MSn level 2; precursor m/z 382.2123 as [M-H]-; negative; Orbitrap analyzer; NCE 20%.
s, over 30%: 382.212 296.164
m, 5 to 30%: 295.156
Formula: C22H29N3O3
Smiles: CC(Oc1ccc(C(=O)Nc2c(C(C)C)cccc2C(C)C)cc1)C(=O)NN
